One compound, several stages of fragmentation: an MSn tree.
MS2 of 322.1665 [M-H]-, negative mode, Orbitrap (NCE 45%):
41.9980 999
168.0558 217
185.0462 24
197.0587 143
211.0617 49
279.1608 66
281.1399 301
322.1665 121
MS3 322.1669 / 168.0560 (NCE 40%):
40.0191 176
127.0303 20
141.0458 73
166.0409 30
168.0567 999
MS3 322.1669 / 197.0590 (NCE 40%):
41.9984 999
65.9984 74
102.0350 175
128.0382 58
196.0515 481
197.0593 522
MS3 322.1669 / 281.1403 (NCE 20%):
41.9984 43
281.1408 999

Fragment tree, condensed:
C18H20N5O-, minus C8H14N2O gives C10H6N3-
C18H20N5O-, minus C2H3N gives C16H17N4O-
Q: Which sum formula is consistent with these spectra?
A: C18H21N5O
Q: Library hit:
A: N-(CYCLOHEXYLMETHYL)-4-(5-METHYL-1,3,4-OXADIAZOL-2-YL)PHTHALAZIN-1-AMINE
Q: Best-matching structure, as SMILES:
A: Cc1nnc(-c2nnc(NCC3CCCCC3)c3ccccc23)o1
